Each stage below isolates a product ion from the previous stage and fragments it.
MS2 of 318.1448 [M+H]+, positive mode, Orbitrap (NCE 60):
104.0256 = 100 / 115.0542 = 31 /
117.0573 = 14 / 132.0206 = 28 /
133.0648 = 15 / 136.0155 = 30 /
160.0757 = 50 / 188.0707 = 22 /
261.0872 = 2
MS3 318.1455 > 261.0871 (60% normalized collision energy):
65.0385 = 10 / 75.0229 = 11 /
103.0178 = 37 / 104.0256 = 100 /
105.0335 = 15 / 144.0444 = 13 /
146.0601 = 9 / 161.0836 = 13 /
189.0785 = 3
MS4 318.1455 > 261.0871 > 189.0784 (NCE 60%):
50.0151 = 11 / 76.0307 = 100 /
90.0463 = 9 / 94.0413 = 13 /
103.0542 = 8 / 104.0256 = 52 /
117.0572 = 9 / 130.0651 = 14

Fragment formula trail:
C16H20N3O4+ -(C3H7N)-> C13H13N2O4+ -(C2H2NO2)-> C11H11NO2+
- Deduce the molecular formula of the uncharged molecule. C16H19N3O4
- Structure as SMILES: NC(=O)C1CN(C(=O)c2ccc(C(=O)NC3CC3)cc2)CCO1
- Common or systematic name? 4-[4-(cyclopropylcarbamoyl)benzoyl]morpholine-2-carboxamide
